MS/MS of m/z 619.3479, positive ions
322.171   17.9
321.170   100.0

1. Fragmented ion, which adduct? [2M+Na]+
2. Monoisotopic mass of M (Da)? 298.1794
3. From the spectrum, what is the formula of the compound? C17H22N4O
4. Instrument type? Bruker timsTOF Pro 2
5. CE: 60 eV
6. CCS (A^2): 255.7
